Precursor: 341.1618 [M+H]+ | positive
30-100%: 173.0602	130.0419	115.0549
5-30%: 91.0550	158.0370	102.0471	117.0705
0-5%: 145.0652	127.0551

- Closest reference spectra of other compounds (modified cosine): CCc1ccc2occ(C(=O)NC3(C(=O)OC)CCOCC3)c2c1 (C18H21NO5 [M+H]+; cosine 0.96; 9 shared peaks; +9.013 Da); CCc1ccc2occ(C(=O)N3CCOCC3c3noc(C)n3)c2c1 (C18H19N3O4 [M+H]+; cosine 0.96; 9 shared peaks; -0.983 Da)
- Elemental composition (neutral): C18H20N4O3
- Main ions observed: 173.0602 C11H9O2+; 117.0705 C9H9+; 115.0549 C9H7+; 102.0471 C8H6+; 91.0550 C7H7+
- Ring/double-bond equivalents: 11
- Inferred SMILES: CCc1ccc2occ(C(=O)N3CCC(n4cn[nH]c4=O)CC3)c2c1
- Instrument: Bruker timsTOF Pro 2
- Which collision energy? 60 eV
- Collision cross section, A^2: 181.9
